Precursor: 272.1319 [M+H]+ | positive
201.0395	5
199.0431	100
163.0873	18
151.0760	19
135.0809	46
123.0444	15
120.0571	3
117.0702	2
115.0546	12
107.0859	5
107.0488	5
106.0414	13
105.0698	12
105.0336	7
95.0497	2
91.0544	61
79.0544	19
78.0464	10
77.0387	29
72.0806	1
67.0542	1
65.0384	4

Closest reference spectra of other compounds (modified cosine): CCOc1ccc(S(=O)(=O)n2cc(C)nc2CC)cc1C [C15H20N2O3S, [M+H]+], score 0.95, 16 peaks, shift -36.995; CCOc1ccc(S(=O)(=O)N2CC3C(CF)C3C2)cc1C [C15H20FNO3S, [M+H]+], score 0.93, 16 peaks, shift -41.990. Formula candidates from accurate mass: C13H21NO3S (+1.5 ppm), C11H23F2NS2 (+2.3 ppm), C8H16F3N5O2 (-3.6 ppm); 16 CHNOPSFCl formulas within 10 ppm. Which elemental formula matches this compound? C13H21NO3S. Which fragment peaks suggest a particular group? 77.0387 = phenyl. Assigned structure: CCOc1ccc(S(=O)(=O)NCC(C)C)cc1C. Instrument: Bruker timsTOF Pro 2. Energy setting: 20/40/60 eV combined. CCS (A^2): 165.0.
